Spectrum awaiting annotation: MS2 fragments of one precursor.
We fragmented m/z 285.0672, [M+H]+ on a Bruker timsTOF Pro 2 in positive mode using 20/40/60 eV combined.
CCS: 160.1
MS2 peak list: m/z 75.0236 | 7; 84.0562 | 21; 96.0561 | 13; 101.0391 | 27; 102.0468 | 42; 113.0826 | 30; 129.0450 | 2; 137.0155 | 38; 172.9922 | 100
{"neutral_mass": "284.0596", "fragments": "172.9922 C8H7Cl2+, 137.0155 C8H6Cl+, 113.0826 C4H9N4+, 102.0468 C8H6+, 101.0391 C8H5+", "formula": "C12H14Cl2N4", "rdbe": "7", "smiles": "CC(NCc1ncnn1C)c1ccc(Cl)cc1Cl", "name": "[(1S)-1-(2,4-dichlorophenyl)ethyl][(1-methyl-1H-1,2,4-triazol-5-yl)methyl]amine"}
